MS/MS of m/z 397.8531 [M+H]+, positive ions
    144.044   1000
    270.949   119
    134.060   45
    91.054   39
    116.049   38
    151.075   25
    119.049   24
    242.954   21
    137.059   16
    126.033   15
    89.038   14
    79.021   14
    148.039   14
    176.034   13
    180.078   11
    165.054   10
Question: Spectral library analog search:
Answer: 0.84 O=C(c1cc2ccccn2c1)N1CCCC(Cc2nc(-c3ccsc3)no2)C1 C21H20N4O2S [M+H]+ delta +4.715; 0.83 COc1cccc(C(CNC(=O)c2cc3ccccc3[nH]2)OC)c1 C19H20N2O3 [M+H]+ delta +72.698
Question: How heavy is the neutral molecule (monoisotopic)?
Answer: 396.8461
Question: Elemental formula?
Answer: C9H5I2NO
Question: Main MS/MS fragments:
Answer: 270.949 C9H6INO+; 144.044 C9H6NO+; 116.049 C8H6N+
Question: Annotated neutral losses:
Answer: I (an iodine radical) to 270.949
Question: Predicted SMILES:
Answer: Oc1c(I)cc(I)c2cccnc12
Question: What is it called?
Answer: iodoquinol
Question: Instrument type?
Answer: Orbitrap ID-X
Question: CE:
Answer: 60% (normalized)
